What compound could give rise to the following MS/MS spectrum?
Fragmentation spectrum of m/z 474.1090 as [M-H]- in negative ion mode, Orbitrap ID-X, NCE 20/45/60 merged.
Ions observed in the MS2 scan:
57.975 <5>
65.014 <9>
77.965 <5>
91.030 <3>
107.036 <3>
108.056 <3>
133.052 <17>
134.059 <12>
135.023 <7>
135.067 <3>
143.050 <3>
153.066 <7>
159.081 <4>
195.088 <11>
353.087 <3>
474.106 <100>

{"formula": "C18H23F2N5O4S2", "smiles": "CC(Nc1cc(NS(=O)(=O)N2CCC2)nc(SCc2cccc(F)c2F)n1)C(O)CO"}
